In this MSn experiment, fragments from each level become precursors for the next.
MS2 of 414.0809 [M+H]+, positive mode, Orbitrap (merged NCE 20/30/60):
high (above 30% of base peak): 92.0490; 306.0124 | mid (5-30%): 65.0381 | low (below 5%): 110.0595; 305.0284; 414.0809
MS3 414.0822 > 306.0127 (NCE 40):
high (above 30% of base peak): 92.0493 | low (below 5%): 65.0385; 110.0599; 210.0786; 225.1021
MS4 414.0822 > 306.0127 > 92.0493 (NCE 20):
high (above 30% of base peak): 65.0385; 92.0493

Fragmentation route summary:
C20H21BrN3O2+ -(C6H8N2)-> C14H13BrNO2+ -(C8H7BrO2)-> C6H6N+
Proposed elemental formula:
C20H20BrN3O2
Putative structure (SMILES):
C(NCc1cc(Br)c(OCc2cccnc2)c(OC)c1)c1ccccn1
